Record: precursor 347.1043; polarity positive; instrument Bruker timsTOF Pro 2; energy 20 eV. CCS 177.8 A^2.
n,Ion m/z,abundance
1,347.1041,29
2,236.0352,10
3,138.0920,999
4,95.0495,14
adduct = [M+H]+
neutral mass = 346.0963
formula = C15H17F3N2O2S
groups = amide, benzene ring, trifluoromethyl, alkyne
smiles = CC(C)C#CC(=O)NCCN=S(=O)(c1ccccc1)C(F)(F)F
